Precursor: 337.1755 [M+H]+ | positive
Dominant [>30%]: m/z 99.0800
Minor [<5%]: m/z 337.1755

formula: C17H24N2O5
fragments: 99.0800 C6H11O+
groups: ester; amide; methoxy; pyridine
smiles: COC(=O)CCCNC(=O)c1ccc(OCC2CCOCC2)nc1
instrument: Orbitrap ID-X
collision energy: 15% (normalized)
